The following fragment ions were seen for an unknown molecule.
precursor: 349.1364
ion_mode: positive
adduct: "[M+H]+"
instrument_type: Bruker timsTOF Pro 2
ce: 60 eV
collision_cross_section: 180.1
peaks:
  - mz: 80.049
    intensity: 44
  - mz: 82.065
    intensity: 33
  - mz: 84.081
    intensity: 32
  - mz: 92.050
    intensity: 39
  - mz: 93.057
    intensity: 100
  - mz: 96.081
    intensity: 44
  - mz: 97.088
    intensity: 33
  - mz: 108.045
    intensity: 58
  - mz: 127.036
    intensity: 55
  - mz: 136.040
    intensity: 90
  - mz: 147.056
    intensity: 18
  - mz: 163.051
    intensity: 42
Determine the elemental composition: C18H18F2N2O3
Which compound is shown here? 2-{[4-(2,4-difluorophenoxy)piperidin-1-yl]methyl}pyridine-3-carboxylic acid
Structure, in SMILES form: O=C(O)c1cccnc1CN1CCC(Oc2ccc(F)cc2F)CC1
